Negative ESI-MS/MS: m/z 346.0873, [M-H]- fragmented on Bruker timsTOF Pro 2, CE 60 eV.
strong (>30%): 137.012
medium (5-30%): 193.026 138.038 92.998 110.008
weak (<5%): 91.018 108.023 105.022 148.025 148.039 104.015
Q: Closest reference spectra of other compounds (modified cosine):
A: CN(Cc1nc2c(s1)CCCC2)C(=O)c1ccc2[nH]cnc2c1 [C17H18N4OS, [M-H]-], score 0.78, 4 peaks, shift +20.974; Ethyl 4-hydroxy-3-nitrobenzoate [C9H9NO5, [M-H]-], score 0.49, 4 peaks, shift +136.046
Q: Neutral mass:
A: 347.0940
Q: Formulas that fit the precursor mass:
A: C16H17N3O4S (+1.7 ppm), C13H21ClF3NO2S (+3.5 ppm), C16H18ClN5S (-7.4 ppm), C11H21ClF2N3O3P (-9.0 ppm), C13H27Cl2NOS2 (+10.0 ppm); 85 CHNOPSFCl formulas within 10 ppm
Q: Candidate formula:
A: C16H17N3O4S
Q: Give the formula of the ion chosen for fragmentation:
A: C16H16N3O4S-
Q: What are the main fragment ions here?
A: 193.026 C8H5N2O4-, 138.038 C7H8NS-, 137.012 C6H3NO3-
Q: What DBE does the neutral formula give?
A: 10
Q: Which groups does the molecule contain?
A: amide; phenol; nitro; benzene ring; thiazole
Q: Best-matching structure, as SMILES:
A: CN(Cc1nc2c(s1)CCCC2)C(=O)c1ccc(O)c([N+](=O)[O-])c1
